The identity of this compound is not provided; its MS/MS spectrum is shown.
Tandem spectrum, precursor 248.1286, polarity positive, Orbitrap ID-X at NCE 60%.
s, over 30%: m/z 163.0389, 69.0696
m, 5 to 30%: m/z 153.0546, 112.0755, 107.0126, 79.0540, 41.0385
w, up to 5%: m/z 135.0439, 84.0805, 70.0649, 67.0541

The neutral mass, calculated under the [M+H]+ assumption, is 248.1286 - 1.0073 = 247.1213 Da.
4 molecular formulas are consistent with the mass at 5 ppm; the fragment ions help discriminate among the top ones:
C7H17N7OS -0.8 ppm, 37%
C14H17NO3 +1.9 ppm, 100%
C12H19F2NS +2.8 ppm, 86%
No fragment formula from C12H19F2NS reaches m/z 107.0126, yet C14H17NO3 explains it as C6H3O2+.
The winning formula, C14H17NO3, shows a +1.9 ppm deviation and RDBE 7.
Main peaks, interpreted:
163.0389 C9H7O3+, loss of piperidine (C5H11N)
112.0755 C6H10NO+, loss of C8H8O2
107.0126 C6H3O2+, loss of C8H15NO
69.0696 C5H9+, loss of C9H9NO3
41.0385 C3H5+, loss of C11H13NO3
Confirmed: O=C(c1ccc2c(c1)OCCO2)N1CCCCC1 (C14H17NO3).
Is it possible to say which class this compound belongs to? Organoheterocyclic compounds > Piperidines > N-acylpiperidines
